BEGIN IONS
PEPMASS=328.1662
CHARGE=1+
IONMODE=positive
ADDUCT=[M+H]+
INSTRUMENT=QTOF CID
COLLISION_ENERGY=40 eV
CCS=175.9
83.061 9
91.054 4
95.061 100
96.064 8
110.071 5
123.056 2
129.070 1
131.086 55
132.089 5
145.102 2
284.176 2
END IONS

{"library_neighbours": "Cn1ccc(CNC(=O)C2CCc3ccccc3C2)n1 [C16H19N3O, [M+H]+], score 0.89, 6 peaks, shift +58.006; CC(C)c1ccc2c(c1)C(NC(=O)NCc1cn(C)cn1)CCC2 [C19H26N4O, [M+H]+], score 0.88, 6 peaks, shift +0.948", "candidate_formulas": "C18H21N3O3 (+1.9 ppm), C16H26NO4P (-3.1 ppm), C10H25N5O5S (+3.9 ppm), C11H26FN5OS2 (+8.1 ppm), C15H25N3O3S (-8.4 ppm); 36 CHNOPSFCl formulas within 10 ppm", "formula": "C18H21N3O3", "fragments": "131.086 C10H11+; 110.071 C5H8N3+; 95.061 C5H7N2+; 91.054 C7H7+; 83.061 C4H7N2+", "diagnostic_ions": "91.054 = benzyl/tropylium", "smiles": "Cn1nccc1C(NC(=O)CC1CCCc2ccccc21)C(=O)O"}
